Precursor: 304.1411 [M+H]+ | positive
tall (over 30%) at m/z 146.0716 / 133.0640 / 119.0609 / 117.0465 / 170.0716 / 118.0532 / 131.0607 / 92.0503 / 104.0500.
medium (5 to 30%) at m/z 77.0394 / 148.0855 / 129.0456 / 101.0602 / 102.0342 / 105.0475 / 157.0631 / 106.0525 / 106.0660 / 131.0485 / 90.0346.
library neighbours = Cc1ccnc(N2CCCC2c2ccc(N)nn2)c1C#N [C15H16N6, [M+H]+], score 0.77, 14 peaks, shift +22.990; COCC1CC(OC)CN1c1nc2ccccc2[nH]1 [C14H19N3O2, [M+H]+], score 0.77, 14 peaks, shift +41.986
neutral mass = 303.1331
candidate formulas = C13H25Cl2F2N (+2.0 ppm), C14H17N5O3 (+2.3 ppm), C12H19F2N5S (+3.0 ppm), C9H17F4N5O2 (+6.6 ppm), C9H23F2N5S2 (-8.2 ppm); 29 CHNOPSFCl formulas within 10 ppm
formula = C14H17N5O3
rdbe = 9
smiles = Cc1c(NC(=O)C2OCCOC2C)cccc1-n1cnnn1
instrument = Bruker timsTOF Pro 2
collision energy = 60 eV
ccs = 180.5
